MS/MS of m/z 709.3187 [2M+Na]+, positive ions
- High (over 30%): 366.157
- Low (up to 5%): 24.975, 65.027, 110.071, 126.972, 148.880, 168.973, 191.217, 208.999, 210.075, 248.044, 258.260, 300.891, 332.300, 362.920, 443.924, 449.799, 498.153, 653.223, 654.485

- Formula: C17H21N5O3
- What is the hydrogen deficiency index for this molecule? 10
- Propose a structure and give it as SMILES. COc1cc(C(=O)N2CC(c3nc(C4CC4)n[nH]3)C(C3CC3)C2)on1
- Which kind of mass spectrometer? Bruker timsTOF Pro 2
- Collision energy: 20 eV
- CCS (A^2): 268.5
